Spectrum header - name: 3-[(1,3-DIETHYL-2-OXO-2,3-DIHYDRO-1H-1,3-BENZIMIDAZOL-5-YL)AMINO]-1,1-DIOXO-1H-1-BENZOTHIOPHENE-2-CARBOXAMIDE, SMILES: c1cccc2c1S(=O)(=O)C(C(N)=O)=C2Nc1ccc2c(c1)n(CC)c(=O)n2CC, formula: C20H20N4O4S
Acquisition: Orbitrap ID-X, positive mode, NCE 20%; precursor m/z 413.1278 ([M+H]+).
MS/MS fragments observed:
S, > 30 %: m/z 370.1221
M, 5–30 %: m/z 306.1604	396.1015	413.1281
W, ≤ 5 %: m/z 205.1212	324.1167	352.1117
